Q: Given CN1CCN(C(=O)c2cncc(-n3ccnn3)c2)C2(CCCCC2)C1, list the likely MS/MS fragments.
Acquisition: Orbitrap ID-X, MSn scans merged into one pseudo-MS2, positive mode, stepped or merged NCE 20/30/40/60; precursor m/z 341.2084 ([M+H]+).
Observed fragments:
[
    188.0819 | 100%
    145.0395 | 31%
    126.1276 | 31%
    341.2085 | 25%
    148.0630 | 24%
    135.0552 | 24%
    117.0446 | 23%
    90.0337 | 14%
    95.0854 | 11%
    63.0229 | 11%
    76.0181 | 11%
    202.0975 | 10%
    67.0541 | 8%
    216.0883 | 8%
    44.0495 | 7%
    118.0525 | 7%
]
